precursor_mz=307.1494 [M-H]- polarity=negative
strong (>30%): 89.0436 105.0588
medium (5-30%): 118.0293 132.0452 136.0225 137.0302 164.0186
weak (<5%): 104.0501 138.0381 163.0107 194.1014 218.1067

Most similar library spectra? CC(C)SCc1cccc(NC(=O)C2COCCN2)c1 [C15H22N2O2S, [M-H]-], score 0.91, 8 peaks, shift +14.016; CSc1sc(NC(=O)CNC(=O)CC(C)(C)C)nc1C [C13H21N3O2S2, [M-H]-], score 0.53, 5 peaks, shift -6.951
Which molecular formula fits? C16H24N2O2S
Compound: N-{3-[(tert-butylsulfanyl)methyl]phenyl}morpholine-3-carboxamide
Any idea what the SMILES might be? CC(C)(C)SCc1cccc(NC(=O)C2COCCN2)c1
Instrument: Bruker timsTOF Pro 2
Collision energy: 60 eV
